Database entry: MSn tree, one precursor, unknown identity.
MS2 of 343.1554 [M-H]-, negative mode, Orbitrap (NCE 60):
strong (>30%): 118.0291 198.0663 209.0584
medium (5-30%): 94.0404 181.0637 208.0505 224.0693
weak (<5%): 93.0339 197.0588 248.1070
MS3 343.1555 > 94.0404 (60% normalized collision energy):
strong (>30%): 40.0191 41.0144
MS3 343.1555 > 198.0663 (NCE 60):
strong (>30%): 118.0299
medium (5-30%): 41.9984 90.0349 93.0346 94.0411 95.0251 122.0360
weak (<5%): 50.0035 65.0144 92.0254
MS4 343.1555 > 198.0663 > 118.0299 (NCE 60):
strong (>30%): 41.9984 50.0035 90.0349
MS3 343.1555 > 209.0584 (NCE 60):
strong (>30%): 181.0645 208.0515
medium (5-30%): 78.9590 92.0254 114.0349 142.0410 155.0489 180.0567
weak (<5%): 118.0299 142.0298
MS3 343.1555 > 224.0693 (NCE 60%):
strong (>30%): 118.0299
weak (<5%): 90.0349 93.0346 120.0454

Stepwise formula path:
C21H19N4O- -(C9H12N)-> C12H7N3O-
C21H19N4O- -(C9H11)-> C12H8N4O-
Give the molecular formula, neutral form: C21H20N4O
Best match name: 2-{3-[(2-ethyl-6-methylphenyl)amino]imidazo[1,2-a]pyrazin-2-yl}phenol
Proposed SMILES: c1(Nc2c(C)cccc2CC)c(-c2ccccc2O)nc2cnccn12
